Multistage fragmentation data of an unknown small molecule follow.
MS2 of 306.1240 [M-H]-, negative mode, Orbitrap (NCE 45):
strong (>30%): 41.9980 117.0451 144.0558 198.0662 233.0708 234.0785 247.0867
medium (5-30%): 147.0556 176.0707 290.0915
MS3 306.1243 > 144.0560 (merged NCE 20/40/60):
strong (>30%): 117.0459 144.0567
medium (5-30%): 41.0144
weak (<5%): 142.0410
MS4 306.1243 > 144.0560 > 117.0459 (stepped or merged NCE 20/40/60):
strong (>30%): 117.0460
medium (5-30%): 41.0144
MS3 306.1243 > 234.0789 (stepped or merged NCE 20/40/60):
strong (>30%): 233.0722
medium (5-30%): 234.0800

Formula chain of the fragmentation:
C18H16N3O2- -(C10H10O2)-> C8H6N3- -(CHN)-> C7H5N2-
C18H16N3O2- -(C3H6NO)-> C15H10N2O-
Give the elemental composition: C18H17N3O2
What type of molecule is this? Benzodiazepines
Canonical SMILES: c12ccccc1NC(c1ccc(OC)cc1)C1=C(CNC1=O)N2
